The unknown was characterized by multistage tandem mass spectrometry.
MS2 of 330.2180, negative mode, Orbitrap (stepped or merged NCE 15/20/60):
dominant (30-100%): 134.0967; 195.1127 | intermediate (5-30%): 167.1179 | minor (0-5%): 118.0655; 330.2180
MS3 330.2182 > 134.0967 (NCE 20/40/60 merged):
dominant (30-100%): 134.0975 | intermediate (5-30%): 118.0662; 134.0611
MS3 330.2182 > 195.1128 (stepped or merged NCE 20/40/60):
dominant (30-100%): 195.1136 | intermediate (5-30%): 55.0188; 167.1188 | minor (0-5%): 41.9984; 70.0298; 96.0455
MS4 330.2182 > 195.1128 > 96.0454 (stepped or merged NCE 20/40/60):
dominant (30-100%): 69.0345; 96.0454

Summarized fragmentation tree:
C19H28N3O2- -(C10H16N2O2)-> C9H12N-
C19H28N3O2- -(C9H13N)-> C10H15N2O2- -(C5H9NO)-> C5H6NO-
Adduct: [M-H]-
Formula: C19H29N3O2
Smiles: CC(C)c1ccc(NC(=O)CCC(=O)NCCN2CCCC2)cc1
Name: N~1~-(4-isopropylphenyl)-N~4~-[2-(1-pyrrolidinyl)ethyl]succinamide
